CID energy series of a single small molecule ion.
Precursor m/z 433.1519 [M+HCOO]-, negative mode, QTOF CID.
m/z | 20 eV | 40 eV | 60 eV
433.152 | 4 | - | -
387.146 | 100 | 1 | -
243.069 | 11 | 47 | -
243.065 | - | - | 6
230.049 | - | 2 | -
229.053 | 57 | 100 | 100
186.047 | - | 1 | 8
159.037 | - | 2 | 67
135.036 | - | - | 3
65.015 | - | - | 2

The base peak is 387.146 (C19H20FN4O4-) when the collision energy is low and 229.053 (C11H6FN4O-) when it is high.
FORMULA	C19H21FN4O4
SMILES	O=c1c2cnn(-c3ccc(F)cc3)c2ncn1CC(O)COC1CCOCC1
